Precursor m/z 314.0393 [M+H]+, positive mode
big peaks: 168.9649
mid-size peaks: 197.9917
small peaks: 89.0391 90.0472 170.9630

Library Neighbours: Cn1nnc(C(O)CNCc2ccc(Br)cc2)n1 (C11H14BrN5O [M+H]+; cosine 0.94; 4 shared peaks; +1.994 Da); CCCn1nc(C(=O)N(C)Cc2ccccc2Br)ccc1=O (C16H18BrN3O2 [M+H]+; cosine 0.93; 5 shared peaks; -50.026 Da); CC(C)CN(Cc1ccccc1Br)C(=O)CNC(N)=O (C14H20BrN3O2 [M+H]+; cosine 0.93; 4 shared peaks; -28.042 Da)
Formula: C13H16BrNO3
Precursor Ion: C13H17BrNO3+
Fragments: 197.9917 C8H9BrN+; 168.9649 C7H6Br+; 90.0472 C7H6+
Rdbe: 6
Groups: ester, amide, methoxy, benzene ring, aryl bromide
Name: methyl 3-{N-[(3-bromophenyl)methyl]acetamido}propanoate
Smiles: COC(=O)CCN(Cc1cccc(Br)c1)C(C)=O
Instrument: Bruker timsTOF Pro 2
Collision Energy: 40 eV
Ccs: 159.8
